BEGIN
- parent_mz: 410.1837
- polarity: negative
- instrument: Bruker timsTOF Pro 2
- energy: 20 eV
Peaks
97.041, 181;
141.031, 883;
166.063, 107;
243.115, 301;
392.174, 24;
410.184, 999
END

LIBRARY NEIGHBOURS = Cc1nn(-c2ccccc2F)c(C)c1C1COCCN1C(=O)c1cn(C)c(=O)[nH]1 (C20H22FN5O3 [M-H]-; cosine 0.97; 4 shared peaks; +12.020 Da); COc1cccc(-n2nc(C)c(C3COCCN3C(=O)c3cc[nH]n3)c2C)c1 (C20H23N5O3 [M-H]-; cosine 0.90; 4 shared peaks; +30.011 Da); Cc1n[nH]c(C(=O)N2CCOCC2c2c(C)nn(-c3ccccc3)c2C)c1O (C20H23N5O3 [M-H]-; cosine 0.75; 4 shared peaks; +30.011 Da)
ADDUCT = [M-H]-
CANDIDATE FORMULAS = C21H25N5O4 (+0.8 ppm), C22H26FN5S (+4.1 ppm), C21H26ClN7 (-6.9 ppm), C18H27ClFN7O (-9.7 ppm); 90 CHNOPSFCl formulas within 10 ppm
FORMULA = C21H25N5O4
FRAGMENTS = 243.115 C14H15N2O2-, 166.063 C7H8N3O2-, 97.041 C4H5N2O-
SMILES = COc1cccc(-n2nc(C)c(C3COCCN3C(=O)c3cn(C)c(=O)[nH]3)c2C)c1
